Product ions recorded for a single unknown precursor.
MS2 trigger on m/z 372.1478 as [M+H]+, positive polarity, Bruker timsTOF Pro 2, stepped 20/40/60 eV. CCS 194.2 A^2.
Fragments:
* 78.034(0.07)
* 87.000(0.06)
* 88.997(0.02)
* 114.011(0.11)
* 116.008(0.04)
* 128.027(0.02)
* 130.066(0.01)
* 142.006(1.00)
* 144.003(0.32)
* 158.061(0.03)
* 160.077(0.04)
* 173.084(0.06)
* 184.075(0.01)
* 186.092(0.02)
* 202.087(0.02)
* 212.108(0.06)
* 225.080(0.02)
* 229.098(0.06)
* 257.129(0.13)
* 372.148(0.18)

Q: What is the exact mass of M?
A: 371.1401
Q: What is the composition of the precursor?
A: C20H23ClN3O2+
Q: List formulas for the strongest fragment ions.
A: 229.098 C13H13N2O2+, 212.108 C14H14NO+, 173.084 C8H14ClN2+, 160.077 C10H10NO+, 142.006 C6H5ClNO+, 114.011 C5H5ClN+, 78.034 C5H4N+
Q: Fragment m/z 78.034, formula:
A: C5H4N+
Q: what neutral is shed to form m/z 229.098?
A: C7H10ClN
Q: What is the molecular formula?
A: C20H22ClN3O2
Q: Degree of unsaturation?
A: 11
Q: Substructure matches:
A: amide; methoxy; benzene ring; indole; piperidine; aryl chloride
Q: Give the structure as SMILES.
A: COc1ccc2[nH]cc(C3CCN(C(=O)c4cc(Cl)cn4C)CC3)c2c1
